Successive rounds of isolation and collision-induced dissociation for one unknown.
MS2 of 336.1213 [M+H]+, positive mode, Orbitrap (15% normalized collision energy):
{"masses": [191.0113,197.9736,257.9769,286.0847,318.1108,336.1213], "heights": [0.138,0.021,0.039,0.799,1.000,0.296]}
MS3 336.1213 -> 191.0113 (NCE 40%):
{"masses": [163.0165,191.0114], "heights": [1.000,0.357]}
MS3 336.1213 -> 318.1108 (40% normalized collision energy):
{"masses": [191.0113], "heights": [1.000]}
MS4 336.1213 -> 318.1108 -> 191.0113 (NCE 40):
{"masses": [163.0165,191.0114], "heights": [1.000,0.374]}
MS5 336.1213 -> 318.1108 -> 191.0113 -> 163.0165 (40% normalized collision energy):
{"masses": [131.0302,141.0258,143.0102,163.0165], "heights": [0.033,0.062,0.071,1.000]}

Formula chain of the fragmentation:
C15H18F4NO3+ -(C7H15NO2)-> C8H3F4O+
C15H18F4NO3+ -(H2O)-> C15H16F4NO2+ -(C7H13NO)-> C8H3F4O+ -(CO)-> C7H3F4+
Formula	C15H17F4NO3
Name	1-[2-fluoro-5-(trifluoromethyl)benzoyl]-4-(methoxymethyl)piperidin-4-ol
Smiles	COCC1(O)CCN(C(=O)c2cc(C(F)(F)F)ccc2F)CC1
